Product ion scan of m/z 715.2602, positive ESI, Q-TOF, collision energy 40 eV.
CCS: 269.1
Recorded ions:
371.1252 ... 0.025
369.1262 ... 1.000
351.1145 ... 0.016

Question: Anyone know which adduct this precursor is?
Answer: [2M+Na]+
Question: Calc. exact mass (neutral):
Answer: 346.1351
Question: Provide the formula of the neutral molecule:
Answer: C18H22N2O3S
